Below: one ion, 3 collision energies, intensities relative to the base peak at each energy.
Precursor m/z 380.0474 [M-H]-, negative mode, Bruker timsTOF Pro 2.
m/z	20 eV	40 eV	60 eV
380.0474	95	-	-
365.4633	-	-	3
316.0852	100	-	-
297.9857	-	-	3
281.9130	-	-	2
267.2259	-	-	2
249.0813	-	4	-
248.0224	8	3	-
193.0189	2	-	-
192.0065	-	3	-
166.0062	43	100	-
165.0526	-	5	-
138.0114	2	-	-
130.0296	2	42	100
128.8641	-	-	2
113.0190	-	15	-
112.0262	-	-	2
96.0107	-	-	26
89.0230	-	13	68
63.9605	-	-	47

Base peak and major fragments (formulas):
316.0852 C16H15ClN3O2-, 96.0107 C4H2NO2-, 63.9605 O2S-
Determine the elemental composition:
C16H16ClN3O4S
Identified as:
3-{1-[1-(3-chlorophenyl)-4-hydroxy-1H-pyrazole-3-carbonyl]azetidin-3-yl}-1lambda6-thietane-1,1-dione
Annotation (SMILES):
O=C(c1nn(-c2cccc(Cl)c2)cc1O)N1CC(C2CS(=O)(=O)C2)C1
